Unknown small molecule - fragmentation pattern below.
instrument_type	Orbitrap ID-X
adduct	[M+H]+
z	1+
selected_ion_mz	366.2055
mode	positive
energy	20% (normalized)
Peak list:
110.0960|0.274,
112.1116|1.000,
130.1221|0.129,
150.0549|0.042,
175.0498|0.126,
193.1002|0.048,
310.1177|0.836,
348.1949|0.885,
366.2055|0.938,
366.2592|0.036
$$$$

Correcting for [M+H]+, the parent compound comes out at 366.2055 - 1.0073 = 365.1982 Da.
23 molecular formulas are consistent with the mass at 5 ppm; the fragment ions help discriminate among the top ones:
C13H25F2N7O3 -1.3 ppm, 70%
C23H27NO3 -2.4 ppm, 70%
C14H29FN5O3P -2.7 ppm, 71%
Tied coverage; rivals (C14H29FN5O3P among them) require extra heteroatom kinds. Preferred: C23H27NO3, -2.4 ppm, RDBE 11.
Which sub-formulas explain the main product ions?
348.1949 C23H26NO2+, loss of water (H2O)
193.1002 C15H13+, loss of C8H15NO3
130.1221 C7H16NO+, loss of C16H12O2
112.1116 C7H14N+, loss of C16H14O3
110.0960 C7H12N+, loss of C16H16O3
Matched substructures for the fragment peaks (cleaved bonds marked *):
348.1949 *C1(C(=O)OCC2CCCCN2C)c2ccccc2CCc2ccccc21
193.1002 *C1(*)c2ccccc2CCc2ccccc21
130.1221 *OCC1CCCCN1C
112.1116 *CC1CCCCN1C
Verdict: CN1CCCCC1COC(=O)C1(O)c2ccccc2CCc2ccccc21 (formula C23H27NO3).
